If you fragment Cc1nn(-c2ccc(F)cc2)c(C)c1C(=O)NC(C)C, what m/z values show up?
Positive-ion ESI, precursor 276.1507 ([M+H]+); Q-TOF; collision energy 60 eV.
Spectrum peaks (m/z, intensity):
strong (>30%): 135.048 95.029 148.056
medium (5-30%): 122.040 108.037 110.040 151.067 83.030 75.023 101.039 103.054 109.045 77.039 133.046 107.029 130.065 175.066 176.074 121.045 149.050
